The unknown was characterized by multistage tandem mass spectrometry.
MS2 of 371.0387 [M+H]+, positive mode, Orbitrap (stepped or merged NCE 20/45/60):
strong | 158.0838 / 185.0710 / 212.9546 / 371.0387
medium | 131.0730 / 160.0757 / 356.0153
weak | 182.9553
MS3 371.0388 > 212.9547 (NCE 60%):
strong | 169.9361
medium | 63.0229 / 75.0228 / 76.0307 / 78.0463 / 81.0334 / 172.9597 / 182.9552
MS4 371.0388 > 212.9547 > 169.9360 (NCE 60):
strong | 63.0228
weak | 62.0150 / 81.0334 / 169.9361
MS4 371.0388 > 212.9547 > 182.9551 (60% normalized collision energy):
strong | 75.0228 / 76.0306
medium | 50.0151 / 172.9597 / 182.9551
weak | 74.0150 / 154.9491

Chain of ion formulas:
C18H16BrN2O2+ -(C10H10N2)-> C8H6BrO2+ -(C2H3O)-> C6H3BrO+
{"formula": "C18H15BrN2O2", "smiles": "COc1ccc(Br)cc1C(=O)Nc1cccc2nc(C)ccc12"}
